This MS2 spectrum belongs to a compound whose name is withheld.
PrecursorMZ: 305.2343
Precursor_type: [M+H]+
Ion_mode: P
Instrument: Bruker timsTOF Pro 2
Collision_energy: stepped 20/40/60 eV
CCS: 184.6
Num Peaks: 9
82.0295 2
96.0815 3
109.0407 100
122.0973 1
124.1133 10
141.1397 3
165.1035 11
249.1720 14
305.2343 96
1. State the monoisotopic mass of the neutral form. 304.2263
2. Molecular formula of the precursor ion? C17H29N4O+
3. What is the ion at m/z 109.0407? C5H5N2O+
4. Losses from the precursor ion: C4H8 (butene) to 249.1720
5. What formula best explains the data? C17H28N4O
6. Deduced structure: Cc1c(C(=O)NC2CCN3CCCCC23)cnn1C(C)(C)C
